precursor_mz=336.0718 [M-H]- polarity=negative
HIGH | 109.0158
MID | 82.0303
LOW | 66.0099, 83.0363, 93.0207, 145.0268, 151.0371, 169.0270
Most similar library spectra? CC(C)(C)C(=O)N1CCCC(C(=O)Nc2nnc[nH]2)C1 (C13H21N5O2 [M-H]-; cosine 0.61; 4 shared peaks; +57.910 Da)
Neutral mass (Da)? 337.0787
Candidate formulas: C16H14ClF2N3O (-0.8 ppm), C14H10F3N5O2 (+1.2 ppm), C14H13F2N5OS (-5.4 ppm); 85 CHNOPSFCl formulas within 10 ppm
State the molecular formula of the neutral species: C14H10F3N5O2
Write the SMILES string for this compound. Cc1onc(-c2ccc(C(F)(F)F)cc2)c1C(=O)Nc1nnc[nH]1
Instrument: Bruker timsTOF Pro 2
Which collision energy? 60 eV
CCS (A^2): 171.3
